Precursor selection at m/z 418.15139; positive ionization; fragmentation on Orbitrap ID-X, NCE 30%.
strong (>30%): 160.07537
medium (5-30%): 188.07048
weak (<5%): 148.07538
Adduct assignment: [M+H]+
Neutral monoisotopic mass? 417.1437
Possible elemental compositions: C12H23ClF3N9S (+0.8 ppm), C22H19N5O4 (+1.0 ppm), C20H27ClF2NO2P (+1.2 ppm), C14H29ClFN5O2S2 (+1.4 ppm); 79 CHNOPSFCl formulas within 5 ppm
Determine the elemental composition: C22H19N5O4
Fragment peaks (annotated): 160.07537 C10H10NO+, 148.07538 C9H10NO+
Groups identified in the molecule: lactam; imide; urea; benzene ring
Annotation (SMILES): CC1(c2cccc(-c3noc(CN4CCc5ccccc5C4=O)n3)c2)NC(=O)NC1=O
